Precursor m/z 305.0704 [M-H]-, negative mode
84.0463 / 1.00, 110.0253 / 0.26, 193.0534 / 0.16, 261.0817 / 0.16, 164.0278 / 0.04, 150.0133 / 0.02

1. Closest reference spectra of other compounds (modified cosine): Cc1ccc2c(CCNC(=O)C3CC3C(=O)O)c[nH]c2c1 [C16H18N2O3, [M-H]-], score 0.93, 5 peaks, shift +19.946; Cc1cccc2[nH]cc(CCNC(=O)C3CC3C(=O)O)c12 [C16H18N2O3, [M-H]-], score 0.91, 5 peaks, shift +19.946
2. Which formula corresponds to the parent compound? C15H15ClN2O3
3. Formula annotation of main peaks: 261.0817 C14H14ClN2O-; 193.0534 C10H10ClN2-; 164.0278 C9H7ClN-; 110.0253 C5H4NO2-; 84.0463 C4H6NO-
4. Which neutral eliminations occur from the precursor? CO2 (carbon dioxide) to 261.0817
5. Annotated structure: O=C(O)C1CC1C(=O)NCCc1c[nH]c2ccc(Cl)cc12
6. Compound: 2-{[2-(5-chloro-1H-indol-3-yl)ethyl]carbamoyl}cyclopropane-1-carboxylic acid
7. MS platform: Bruker timsTOF Pro 2
8. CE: 40 eV
9. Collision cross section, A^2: 166.2
